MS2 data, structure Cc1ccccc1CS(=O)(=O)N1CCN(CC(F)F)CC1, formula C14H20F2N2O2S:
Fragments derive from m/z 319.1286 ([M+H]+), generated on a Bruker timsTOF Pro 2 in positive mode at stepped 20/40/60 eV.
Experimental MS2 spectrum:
77.039(9)
79.055(8)
103.055(6)
105.070(100)
149.089(6)
255.167(9)
